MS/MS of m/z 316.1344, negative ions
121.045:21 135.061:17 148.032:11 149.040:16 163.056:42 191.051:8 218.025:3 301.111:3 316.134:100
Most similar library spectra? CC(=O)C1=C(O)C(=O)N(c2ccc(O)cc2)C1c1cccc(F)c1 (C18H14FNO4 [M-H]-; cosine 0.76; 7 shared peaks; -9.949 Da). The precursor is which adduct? [M-H]-. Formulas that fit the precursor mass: C10H24FN3O5S (-1.2 ppm), C16H22F3NS (-2.6 ppm), C18H20FNO3 (-3.3 ppm); 19 CHNOPSFCl formulas within 5 ppm. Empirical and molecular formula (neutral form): C18H20FNO3. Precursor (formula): C18H19FNO3-. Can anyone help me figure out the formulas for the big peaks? 135.061 C9H8F-, 121.045 C8H6F-. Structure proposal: CC(=O)C1=C(O)C(=O)N(C2CCCCC2)C1c1ccc(F)cc1. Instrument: Orbitrap ID-X. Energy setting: merged NCE 20/45/60.
